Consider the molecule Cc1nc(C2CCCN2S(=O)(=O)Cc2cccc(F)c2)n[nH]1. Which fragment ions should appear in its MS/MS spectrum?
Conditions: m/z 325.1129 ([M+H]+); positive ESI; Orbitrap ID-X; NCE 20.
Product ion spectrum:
# Major
109.045, 151.098, 153.114, 178.103, 192.093, 199.065, 325.113
# Moderate
70.065, 261.151
# Minor
123.079
